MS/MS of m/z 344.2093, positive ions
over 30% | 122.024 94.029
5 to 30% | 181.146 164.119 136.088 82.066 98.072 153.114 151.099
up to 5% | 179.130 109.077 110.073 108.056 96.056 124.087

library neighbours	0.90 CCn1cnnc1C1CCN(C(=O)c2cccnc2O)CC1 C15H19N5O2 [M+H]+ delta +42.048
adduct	[M+H]+
neutral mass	343.2008
candidate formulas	C18H25N5O2 (+3.5 ppm), C14H30FNO7 (+4.1 ppm), C13H23F2N9 (-7.1 ppm); 27 CHNOPSFCl formulas within 10 ppm
formula	C18H25N5O2
precursor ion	C18H26N5O2+
fragments	181.146 C9H17N4+; 164.119 C9H14N3+; 153.114 C7H13N4+; 136.088 C7H10N3+; 122.024 C6H4NO2+; 98.072 C4H8N3+; 94.029 C5H4NO+; 82.066 C5H8N+
groups	amide; pyridine; piperidine
smiles	CCn1cnnc1C1CCN(C(=O)c2ccc(OC(C)C)nc2)CC1
instrument	Bruker timsTOF Pro 2
collision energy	60 eV
ccs	189.7
